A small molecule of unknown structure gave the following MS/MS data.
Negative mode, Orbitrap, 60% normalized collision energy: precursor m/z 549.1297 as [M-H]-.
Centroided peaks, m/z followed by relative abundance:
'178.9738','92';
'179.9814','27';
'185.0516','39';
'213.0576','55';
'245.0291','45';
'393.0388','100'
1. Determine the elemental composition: C25H23FN8O2S2
2. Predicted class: Organoheterocyclic compounds > Diazines > Pyridazines and derivatives
3. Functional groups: tertiary amine, urea, benzene ring, morpholine, thiazole, aryl fluoride
4. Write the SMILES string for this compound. O=C(NCCN1CCOCC1)Nc1nc2ccc(Sc3nnc4ccc(-c5ccc(F)cc5)nn34)cc2s1
